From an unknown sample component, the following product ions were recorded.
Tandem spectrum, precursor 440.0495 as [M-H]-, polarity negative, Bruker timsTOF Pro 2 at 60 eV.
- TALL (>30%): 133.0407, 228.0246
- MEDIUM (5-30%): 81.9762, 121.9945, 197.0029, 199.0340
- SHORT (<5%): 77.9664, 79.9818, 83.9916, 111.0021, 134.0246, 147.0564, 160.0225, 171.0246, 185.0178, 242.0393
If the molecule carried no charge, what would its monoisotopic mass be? 441.0565
Which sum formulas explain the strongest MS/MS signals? 228.0246 C11H6N3OS-, 197.0029 C7H5N2O3S-
Interpret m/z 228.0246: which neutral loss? C8H8N2O3S
Elemental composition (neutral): C19H15N5O4S2
Write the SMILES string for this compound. C(=O)(Cn1cnc2c(-c3ccccc3)nsc2c1=O)Nc1cccc(S(N)(=O)=O)c1
